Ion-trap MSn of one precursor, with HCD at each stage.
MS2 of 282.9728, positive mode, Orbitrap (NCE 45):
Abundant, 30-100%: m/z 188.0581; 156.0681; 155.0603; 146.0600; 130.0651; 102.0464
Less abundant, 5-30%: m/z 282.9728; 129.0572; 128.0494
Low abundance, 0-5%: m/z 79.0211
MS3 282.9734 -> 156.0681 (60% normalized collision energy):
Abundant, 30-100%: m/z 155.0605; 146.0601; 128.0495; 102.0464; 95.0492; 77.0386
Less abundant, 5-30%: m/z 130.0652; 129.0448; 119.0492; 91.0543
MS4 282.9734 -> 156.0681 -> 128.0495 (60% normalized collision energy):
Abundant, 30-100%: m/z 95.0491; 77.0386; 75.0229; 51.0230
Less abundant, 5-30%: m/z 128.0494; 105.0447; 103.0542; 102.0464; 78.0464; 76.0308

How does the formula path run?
C10H8IN2+ -(I)-> C10H8N2+ -(CH2N)-> C9H6N+
1. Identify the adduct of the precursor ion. [M+H]+
2. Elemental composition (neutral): C10H7IN2
3. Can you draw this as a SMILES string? n1cnc(I)cc1-c1ccccc1
4. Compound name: 4-iodo-6-phenylpyrimidine
